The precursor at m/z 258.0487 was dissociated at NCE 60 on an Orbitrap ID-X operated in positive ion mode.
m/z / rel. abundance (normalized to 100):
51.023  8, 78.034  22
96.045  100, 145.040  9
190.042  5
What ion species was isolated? [M+H]+. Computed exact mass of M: 257.0412. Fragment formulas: 78.034 C5H4N+. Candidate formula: C10H6F3N3O2. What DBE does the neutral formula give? 8. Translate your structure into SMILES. O=C(O)c1cnn(-c2ccccn2)c1C(F)(F)F.
